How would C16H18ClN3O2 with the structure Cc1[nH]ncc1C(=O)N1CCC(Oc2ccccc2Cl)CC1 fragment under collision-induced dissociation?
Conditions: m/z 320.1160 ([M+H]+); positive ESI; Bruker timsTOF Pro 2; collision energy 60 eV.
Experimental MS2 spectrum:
[82.029:72] "C4H4NO+"; [84.081:65] "C5H10N+"; [109.041:1000].
CCS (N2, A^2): 175.7
